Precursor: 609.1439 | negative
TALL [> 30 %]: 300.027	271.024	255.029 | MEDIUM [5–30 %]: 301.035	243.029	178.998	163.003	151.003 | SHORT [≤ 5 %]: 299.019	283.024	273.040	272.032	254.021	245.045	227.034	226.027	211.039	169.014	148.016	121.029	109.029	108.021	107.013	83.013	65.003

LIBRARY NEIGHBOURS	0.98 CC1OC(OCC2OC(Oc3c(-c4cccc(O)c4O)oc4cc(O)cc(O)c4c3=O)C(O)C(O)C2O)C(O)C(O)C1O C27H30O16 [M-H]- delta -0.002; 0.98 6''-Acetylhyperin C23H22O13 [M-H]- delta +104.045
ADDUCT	[M-H]-
CANDIDATE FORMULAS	C25H34ClF6O4PS (+0.6 ppm), C25H28F6N4O3S2 (+0.8 ppm), C27H30O16 (-3.6 ppm); 508 CHNOPSFCl formulas within 5 ppm
FORMULA	C27H30O16
CLASS	Flavonoids / Flavonoid glycosides
NP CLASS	Shikimates and Phenylpropanoids; Flavonoids
NAME	RUTIN
SMILES	CC1OC(OCC2OC(Oc3c(-c4ccc(O)c(O)c4)oc4cc(O)cc(O)c4c3=O)C(O)C(O)C2O)C(O)C(O)C1O
REPORTED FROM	Hypericum perforatum, Styphnolobium japonicum and others
INSTRUMENT	Orbitrap ID-X
COLLISION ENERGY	NCE 60%
